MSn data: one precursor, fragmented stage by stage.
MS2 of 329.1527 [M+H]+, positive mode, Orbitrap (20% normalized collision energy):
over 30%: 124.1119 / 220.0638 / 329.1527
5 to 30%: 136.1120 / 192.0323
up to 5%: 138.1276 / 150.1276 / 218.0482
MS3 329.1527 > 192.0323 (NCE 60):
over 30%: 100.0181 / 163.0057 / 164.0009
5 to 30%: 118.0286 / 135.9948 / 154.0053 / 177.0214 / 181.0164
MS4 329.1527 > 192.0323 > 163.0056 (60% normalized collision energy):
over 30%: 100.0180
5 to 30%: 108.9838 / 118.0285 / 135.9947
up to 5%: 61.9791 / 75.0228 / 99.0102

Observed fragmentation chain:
C18H22ClN4+ -(C9H15N)-> C9H7ClN3+ -(CH3N)-> C8H4ClN2+
formula: C18H21ClN4
name: 6-chloro-2-(3-{octahydrocyclopenta[c]pyrrol-2-yl}azetidin-1-yl)quinoxaline
smiles: Clc1ccc2nc(N3CC(N4CC5CCCC5C4)C3)cnc2c1
